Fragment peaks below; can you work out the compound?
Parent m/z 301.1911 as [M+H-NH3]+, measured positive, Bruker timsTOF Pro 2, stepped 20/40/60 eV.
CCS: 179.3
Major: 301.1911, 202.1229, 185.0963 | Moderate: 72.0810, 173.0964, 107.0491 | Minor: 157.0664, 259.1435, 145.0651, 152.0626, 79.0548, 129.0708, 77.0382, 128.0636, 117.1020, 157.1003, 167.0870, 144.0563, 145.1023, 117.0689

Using [M+H-NH3]+, the arithmetic 301.1911 + 16.0193 gives 317.2104 Da for M.
Of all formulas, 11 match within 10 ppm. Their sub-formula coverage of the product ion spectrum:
C18H27N3O2 +0.1 ppm, 91%
C8H25F2N9O2 +1.4 ppm, 83%
C11H24FN9O +5.0 ppm, 93%
Fragment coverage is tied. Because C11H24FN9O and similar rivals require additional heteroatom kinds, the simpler C18H27N3O2 is chosen (+0.1 ppm; RDBE 7).
Assigned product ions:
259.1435 C15H19N2O2+, loss of propene (C3H6)
202.1229 C13H16NO+, loss of C5H9NO
185.0963 C13H13O+, loss of C5H12N2O
173.0964 C12H13O+, loss of C6H12N2O
157.0664 C11H9O+, loss of C7H16N2O
107.0491 C7H7O+, loss of C11H18N2O
72.0810 C4H10N+, loss of C14H15NO2
Parts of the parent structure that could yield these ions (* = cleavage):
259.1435 *CC(=O)N1CCC2(CC1)CC(N)c1ccccc1O2
72.0810 *CNC(C)C
All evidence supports C18H27N3O2 with the connectivity CC(C)NCC(=O)N1CCC2(CC1)CC(N)c1ccccc1O2.
